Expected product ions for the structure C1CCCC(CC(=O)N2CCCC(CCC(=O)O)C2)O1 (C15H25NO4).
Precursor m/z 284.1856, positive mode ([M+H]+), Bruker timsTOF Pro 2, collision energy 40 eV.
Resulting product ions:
(81.072,10)
(85.066,26)
(96.081,100)
(112.077,6)
(119.049,8)
(121.065,6)
(138.091,26)
(140.107,85)
(158.118,68)
(166.087,6)
